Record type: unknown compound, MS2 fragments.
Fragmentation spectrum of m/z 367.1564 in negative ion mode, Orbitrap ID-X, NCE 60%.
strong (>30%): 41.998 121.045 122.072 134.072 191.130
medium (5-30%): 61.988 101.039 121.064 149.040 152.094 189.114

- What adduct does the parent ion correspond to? [M-H]-
- What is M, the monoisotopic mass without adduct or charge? 368.1649
- Provide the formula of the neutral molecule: C20H21FN4O2
- Report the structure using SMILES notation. c1cc(F)cc2c(C)c(C(=O)N3CCCC(c4n[nH]c(C5CC5)n4)C3)oc12
